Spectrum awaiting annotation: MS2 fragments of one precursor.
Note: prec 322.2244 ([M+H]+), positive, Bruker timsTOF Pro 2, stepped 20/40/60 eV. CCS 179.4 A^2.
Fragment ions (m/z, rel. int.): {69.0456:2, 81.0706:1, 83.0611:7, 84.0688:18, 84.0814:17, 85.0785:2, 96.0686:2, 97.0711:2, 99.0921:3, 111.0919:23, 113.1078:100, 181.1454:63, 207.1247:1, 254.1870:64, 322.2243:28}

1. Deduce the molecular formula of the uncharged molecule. C16H27N5O2
2. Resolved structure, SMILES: CCN1CCN(C(=O)NCC2CCCCO2)CC1c1ncc[nH]1
